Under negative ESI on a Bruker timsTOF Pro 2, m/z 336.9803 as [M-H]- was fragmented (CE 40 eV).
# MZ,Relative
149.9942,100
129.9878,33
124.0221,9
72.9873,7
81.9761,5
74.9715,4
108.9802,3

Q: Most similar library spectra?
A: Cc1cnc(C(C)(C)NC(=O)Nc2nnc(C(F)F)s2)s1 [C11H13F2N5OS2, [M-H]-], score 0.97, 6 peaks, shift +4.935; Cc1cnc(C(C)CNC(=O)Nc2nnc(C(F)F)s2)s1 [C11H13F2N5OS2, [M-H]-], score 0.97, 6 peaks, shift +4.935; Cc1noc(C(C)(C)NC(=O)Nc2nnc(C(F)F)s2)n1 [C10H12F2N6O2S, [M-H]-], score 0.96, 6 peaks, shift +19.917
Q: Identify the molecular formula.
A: C10H9ClF2N4OS2
Q: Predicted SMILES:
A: CC(NC(=O)Nc1nnc(C(F)F)s1)c1ccc(Cl)s1
Q: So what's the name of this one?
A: 1-[(1S)-1-(5-chlorothiophen-2-yl)ethyl]-3-[5-(difluoromethyl)-1,3,4-thiadiazol-2-yl]urea
